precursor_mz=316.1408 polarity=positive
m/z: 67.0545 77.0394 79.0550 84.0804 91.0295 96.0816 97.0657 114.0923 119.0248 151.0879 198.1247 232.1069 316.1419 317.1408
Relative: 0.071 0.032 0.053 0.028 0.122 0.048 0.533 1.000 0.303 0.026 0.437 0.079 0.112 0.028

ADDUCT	[M+H]+
NEUTRAL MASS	315.1331
FORMULA	C15H17N5O3
SMILES	Cc1noc(C(NC(=O)c2cc(C#N)c[nH]2)C2CCOCC2)n1
INSTRUMENT	Bruker timsTOF Pro 2
COLLISION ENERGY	stepped 20/40/60 eV
CCS	177.8
